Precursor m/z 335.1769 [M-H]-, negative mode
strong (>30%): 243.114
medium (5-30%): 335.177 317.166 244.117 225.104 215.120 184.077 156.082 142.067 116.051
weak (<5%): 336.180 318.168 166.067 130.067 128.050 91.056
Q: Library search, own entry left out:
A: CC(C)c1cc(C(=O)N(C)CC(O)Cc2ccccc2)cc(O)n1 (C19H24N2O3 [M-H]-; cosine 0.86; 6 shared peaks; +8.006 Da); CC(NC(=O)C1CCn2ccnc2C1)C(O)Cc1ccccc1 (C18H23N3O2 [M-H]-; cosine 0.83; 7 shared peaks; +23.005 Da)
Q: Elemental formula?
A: C21H24N2O2
Q: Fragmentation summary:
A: 317.166 C21H21N2O-, 243.114 C14H15N2O2-, 225.104 C14H13N2O-
Q: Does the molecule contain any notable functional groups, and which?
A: amide; alcohol; benzene ring; indole
Q: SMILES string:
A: N(CC(O)Cc1ccccc1)C(=O)CCCc1c[nH]c2ccccc12
Q: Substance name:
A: N-(2-hydroxy-3-phenylpropyl)-4-(1H-indol-3-yl)butanamide
Q: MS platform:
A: Bruker timsTOF Pro 2
Q: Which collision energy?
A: 20/40/60 eV combined
Q: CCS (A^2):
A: 180.1
